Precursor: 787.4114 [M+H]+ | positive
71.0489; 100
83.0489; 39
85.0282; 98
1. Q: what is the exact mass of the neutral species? 786.4038
2. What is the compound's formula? C39H62O16
3. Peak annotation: 85.0282 C4H5O2+; 83.0489 C5H7O+; 71.0489 C4H7O+
4. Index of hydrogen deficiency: 9
5. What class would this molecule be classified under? Steroidal glycosides
6. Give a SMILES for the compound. CC(=O)C1=CCC2C3CCC4CC(OC5OC(CO)C(OC6OC(C)C(O)C(O)C6O)C(O)C5OC5OC(CO)C(O)C(O)C5O)CCC4(C)C3CCC12C
7. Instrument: Orbitrap ID-X
8. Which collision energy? NCE 60
